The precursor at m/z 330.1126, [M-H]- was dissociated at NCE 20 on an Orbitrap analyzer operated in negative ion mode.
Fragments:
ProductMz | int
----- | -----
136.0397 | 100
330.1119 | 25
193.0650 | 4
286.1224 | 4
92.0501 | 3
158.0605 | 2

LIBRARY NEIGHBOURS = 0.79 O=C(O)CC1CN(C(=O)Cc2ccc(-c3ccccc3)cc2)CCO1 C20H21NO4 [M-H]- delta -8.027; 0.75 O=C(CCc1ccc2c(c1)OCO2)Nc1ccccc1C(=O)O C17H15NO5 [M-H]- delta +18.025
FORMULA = C21H17NO3
FRAGMENTS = 286.1224 C20H16NO-; 193.0650 C14H9O-; 136.0397 C7H6NO2-
NEUTRAL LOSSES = CO2 (carbon dioxide) to 286.1224
CLASS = Benzoic acids and derivatives
SMILES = CC(=CC(=O)Nc1ccccc1C(=O)O)c1ccc2ccccc2c1
